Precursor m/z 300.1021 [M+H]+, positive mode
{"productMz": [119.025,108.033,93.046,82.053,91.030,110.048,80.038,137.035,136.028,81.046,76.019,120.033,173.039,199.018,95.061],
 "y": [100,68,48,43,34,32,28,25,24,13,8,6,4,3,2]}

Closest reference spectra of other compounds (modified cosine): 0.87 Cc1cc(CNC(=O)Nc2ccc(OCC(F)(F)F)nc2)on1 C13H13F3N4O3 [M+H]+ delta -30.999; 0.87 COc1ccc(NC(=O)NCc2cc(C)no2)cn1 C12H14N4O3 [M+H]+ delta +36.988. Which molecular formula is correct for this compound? C12H17N3O4S. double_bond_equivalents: 6. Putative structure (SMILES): CS(=O)(=O)c1ccc(NC(=O)NCC2CCCO2)cn1. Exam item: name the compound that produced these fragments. 1-(6-methanesulfonylpyridin-3-yl)-3-[(oxolan-2-yl)methyl]urea. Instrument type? Bruker timsTOF Pro 2. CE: 60 eV.
